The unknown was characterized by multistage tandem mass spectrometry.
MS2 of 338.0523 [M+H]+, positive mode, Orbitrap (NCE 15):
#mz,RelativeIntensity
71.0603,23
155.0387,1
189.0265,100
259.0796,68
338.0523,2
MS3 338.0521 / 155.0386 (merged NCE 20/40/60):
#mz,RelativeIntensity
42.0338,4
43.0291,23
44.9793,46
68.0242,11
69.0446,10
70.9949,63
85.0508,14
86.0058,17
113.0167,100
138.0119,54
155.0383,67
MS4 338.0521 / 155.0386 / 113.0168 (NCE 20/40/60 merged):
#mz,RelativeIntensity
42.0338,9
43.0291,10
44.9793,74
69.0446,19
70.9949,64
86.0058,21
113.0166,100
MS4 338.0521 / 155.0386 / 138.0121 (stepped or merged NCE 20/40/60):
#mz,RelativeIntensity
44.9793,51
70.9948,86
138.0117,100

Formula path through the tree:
C8H16N7O2S3+, minus C3H9N3O2S2 gives C5H7N4S+, minus CH2N2 gives C4H5N2S+
C8H16N7O2S3+, minus C3H9N3O2S2 gives C5H7N4S+, minus H3N gives C5H4N3S+
- Molecular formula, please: C8H15N7O2S3
- What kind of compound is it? Azoles / Thiazoles
- What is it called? famotidine
- Best-matching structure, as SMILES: NC(N)=Nc1nc(CSCCC(N)=NS(N)(=O)=O)cs1
